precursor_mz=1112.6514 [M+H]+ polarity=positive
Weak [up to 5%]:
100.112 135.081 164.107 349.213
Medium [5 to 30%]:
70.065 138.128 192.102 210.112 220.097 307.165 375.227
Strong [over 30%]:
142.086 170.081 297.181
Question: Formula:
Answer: C57H89N7O15
Question: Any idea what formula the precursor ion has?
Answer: C57H90N7O15+
Question: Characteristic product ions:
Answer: 70.065 = pyrrolinium (proline/pyrrolidine immonium)
Question: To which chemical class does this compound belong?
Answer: Organic acids and derivatives / Peptidomimetics
Question: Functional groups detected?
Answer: lactone; amide; lactam; ketone; alcohol; methoxy; benzene ring
Question: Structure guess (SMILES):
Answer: CCC(C)C1NC(=O)C(NC(=O)C(CC(C)C)N(C)C(=O)C2CCCN2C(=O)C(C)O)C(C)OC(=O)C(Cc2ccc(OC)cc2)N(C)C(=O)C2CCCN2C(=O)C(CC(C)C)NC(=O)C(C)C(=O)C(C(C)C)OC(=O)CC1O
Question: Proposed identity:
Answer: Didemnin B
Question: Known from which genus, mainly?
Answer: Trididemnum
Question: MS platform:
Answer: Orbitrap ID-X
Question: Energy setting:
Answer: NCE 30
